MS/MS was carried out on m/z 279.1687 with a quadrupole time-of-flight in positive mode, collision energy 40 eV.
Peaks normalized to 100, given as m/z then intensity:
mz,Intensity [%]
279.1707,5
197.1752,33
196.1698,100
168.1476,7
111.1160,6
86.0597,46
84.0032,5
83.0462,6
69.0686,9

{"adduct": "[M+Na]+", "formula": "C13H24N2O3", "smiles": "CC1(C)CCCCC1CC(=O)NCCOC(N)=O"}
